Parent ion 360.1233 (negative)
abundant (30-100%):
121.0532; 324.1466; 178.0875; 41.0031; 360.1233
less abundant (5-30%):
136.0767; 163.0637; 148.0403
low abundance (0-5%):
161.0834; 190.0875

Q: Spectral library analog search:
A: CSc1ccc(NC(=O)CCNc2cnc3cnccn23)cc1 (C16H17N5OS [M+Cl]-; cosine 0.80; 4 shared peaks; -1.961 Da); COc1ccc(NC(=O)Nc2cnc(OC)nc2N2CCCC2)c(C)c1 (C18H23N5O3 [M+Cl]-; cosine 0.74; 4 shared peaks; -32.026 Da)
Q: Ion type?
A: [M+Cl]-
Q: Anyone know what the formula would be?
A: C17H19N5O2
Q: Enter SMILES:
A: COc1ccc(NC(=O)CCNc2cnc3cnccn23)c(C)c1
Q: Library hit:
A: 3-({IMIDAZO[1,2-A]PYRAZIN-3-YL}AMINO)-N-(4-METHOXY-2-METHYLPHENYL)PROPANAMIDE
Q: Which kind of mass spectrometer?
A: Orbitrap ID-X, MSn scans merged into one pseudo-MS2
Q: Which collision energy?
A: merged NCE 15/20/40/60
